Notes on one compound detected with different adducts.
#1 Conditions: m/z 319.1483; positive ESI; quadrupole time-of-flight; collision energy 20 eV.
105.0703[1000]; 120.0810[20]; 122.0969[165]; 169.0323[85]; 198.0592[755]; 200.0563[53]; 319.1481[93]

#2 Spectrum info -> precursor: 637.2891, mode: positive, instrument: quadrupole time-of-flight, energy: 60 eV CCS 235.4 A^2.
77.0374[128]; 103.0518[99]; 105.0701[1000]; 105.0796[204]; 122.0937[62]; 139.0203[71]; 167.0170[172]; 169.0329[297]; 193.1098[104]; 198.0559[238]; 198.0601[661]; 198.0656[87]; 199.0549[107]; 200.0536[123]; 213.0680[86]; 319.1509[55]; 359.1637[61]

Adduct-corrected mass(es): 318.1410 from 319.1483 as [M+H]+; 318.1409 from 637.2891 as [2M+H]+.
Formula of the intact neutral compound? C17H22N2O2S
What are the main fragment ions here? from the [M+H]+ precursor, 198.0592 C9H12NO2S+, 169.0323 C8H9O2S+, 122.0969 C8H12N+, 105.0703 C8H9+
Proposed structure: CNS(=O)(=O)c1cccc(C(C)NCc2cccc(C)c2)c1
